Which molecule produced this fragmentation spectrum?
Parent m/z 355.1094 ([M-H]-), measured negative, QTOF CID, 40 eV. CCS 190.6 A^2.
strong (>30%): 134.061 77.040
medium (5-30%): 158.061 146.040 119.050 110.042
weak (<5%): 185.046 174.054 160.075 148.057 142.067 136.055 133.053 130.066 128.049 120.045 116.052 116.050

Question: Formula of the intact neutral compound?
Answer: C19H17FN2O4
Question: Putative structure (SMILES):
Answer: CN(C(=O)c1ccc(C(=O)O)cc1)C1CCN(c2ccccc2F)C1=O
